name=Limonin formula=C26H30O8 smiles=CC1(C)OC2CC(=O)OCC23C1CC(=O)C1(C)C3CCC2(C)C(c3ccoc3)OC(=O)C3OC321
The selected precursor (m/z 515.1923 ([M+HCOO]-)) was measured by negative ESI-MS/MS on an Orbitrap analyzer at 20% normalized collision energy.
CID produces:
(44.998 17) (CHO2-)
(411.142 4)
(469.185 100) (C26H29O8-)
